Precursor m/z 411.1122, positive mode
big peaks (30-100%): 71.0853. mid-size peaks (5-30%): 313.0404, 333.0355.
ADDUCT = [M+H]+
FORMULA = C21H24Cl2O4
FRAGMENTS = 71.0853 C5H11+
CLASS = Benzene and substituted derivatives / Halobenzenes
SMILES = CCC(C)(C)C(=O)OC1=C(c2ccc(Cl)cc2Cl)C(=O)OC12CCCCC2
NAME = spirodiclofen
INSTRUMENT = Orbitrap ID-X
COLLISION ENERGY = NCE 15
